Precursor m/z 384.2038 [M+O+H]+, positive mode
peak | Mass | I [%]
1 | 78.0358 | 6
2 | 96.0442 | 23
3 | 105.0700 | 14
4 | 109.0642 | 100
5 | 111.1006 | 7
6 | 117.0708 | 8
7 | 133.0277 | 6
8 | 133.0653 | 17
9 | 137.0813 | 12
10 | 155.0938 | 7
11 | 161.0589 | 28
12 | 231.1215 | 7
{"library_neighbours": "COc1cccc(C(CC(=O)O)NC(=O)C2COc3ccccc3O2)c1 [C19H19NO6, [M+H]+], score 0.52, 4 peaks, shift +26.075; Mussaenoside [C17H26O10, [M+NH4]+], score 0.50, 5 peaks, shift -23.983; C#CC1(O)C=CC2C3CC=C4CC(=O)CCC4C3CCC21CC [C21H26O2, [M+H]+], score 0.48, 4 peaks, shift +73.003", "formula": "C20H25N5O2", "smiles": "C=CCOc1ccccc1C(=O)N1CCC(N(C)Cc2nccc(N)n2)C1", "instrument": "Bruker timsTOF Pro 2", "collision_energy": "40 eV", "ccs": "190.0"}
